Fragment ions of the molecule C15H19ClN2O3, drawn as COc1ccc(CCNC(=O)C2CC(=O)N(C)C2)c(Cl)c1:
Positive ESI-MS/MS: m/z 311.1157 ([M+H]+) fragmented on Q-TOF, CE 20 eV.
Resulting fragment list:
**30-100%** 311.1165 268.0740 169.0421
**5-30%** 186.0692
**0-5%** 98.0600
CCS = 160.9
